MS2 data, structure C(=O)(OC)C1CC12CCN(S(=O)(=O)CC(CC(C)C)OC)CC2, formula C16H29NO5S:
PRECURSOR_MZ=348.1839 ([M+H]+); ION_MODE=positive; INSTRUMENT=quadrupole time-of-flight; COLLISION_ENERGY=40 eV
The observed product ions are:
peak,peak_mz,RelativeIntensity,Ion
1,79.055,16,C6H7+
2,81.070,39,C6H9+
3,83.086,51,C6H11+
4,93.070,32,C7H9+
5,95.086,38,C7H11+
6,108.081,16,C7H10N+
7,109.065,82,C7H9O+
8,110.097,22,C7H12N+
9,121.065,14,C8H9O+
10,138.092,100,C8H12NO+
11,170.118,13,C9H16NO2+
12,188.074,42,C8H14NO2S+
